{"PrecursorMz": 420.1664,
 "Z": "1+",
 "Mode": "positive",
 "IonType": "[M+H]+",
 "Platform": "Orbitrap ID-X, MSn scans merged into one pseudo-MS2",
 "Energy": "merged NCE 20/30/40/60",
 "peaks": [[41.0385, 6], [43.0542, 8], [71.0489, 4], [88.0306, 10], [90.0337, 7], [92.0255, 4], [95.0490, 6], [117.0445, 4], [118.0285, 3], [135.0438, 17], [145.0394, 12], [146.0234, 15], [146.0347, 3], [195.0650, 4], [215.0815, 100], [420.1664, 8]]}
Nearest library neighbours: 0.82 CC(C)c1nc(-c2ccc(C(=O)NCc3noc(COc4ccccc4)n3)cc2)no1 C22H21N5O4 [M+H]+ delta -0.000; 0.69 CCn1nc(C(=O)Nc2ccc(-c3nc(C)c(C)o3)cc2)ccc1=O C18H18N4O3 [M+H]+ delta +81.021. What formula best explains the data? C22H21N5O4. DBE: 15. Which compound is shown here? N-{[5-(4-METHOXYPHENYL)-1,2,4-OXADIAZOL-3-YL]METHYL}-4-[5-(PROPAN-2-YL)-1,2,4-OXADIAZOL-3-YL]BENZAMIDE. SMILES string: n1c(-c2ccc(C(=O)NCc3noc(-c4ccc(OC)cc4)n3)cc2)noc1C(C)C.
